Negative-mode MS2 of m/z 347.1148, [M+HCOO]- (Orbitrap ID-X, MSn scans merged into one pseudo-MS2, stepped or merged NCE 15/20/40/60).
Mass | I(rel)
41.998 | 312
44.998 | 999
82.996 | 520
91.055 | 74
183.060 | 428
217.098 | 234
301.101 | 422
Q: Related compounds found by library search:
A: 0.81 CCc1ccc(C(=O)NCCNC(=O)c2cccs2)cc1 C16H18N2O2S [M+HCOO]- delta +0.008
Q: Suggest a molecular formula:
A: C18H14N4O
Q: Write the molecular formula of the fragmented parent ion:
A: C19H15N4O3-
Q: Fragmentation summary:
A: 41.998 CNO-
Q: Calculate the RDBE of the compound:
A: 14
Q: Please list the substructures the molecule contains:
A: amide; nitrile; benzene ring; imidazole
Q: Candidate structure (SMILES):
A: N#Cc1cccc(C(=O)N2CC(n3cnc4ccccc43)C2)c1
